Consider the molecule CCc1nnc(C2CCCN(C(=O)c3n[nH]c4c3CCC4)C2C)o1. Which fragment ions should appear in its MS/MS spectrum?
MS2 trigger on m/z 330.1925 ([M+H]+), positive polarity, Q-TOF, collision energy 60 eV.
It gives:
77.039 10 C6H5+
135.056 100 C7H7N2O+
140.119 4 C7H14N3+
153.103 37 C8H13N2O+
179.118 5 C10H15N2O+
